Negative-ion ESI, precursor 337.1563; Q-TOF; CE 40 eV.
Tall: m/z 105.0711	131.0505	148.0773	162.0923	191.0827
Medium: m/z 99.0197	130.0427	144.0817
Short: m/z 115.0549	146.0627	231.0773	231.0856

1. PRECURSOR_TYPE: [M-H]-
2. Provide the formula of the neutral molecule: C20H22N2O3
3. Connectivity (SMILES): O=C(NCC1(O)Cc2ccccc2C1)NC1CCc2c(O)cccc21
4. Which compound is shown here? 3-(4-hydroxy-2,3-dihydro-1H-inden-1-yl)-1-[(2-hydroxy-2,3-dihydro-1H-inden-2-yl)methyl]urea
